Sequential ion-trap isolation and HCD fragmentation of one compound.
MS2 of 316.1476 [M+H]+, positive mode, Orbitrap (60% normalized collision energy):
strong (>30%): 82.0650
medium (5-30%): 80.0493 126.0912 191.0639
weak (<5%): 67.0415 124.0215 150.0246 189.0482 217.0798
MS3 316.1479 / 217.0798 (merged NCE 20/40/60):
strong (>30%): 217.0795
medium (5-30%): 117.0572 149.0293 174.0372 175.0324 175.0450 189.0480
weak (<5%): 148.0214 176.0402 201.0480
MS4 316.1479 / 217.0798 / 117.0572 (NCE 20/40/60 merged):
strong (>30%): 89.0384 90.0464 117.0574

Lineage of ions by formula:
C17H22N3OS+, minus C5H9NO gives C12H13N2S+
formula	C17H21N3OS
smiles	O=C(CCC1CCNC1)Nc1ccc2nc(C3CC3)sc2c1
